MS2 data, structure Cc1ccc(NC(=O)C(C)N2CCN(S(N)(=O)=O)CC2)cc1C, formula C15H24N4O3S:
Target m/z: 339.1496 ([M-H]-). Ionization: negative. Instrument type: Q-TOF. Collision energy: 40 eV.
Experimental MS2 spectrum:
strong (>30%): 260.178 [C15H22N3O-]
medium (5-30%): 174.093 [C11H12NO-] 77.966 [NO2S-] 120.082 [C8H10N-]
